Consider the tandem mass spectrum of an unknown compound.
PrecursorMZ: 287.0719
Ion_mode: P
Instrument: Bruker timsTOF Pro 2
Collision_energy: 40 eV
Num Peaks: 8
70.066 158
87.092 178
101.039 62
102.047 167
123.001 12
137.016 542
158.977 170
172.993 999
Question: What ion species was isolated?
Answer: [M+H]+
Question: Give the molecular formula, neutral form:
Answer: C13H16Cl2N2O
Question: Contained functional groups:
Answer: amide; primary amine; benzene ring; pyrrolidine; aryl chloride
Question: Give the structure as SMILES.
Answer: O=C(CCc1cccc(Cl)c1Cl)N1CCC(N)C1
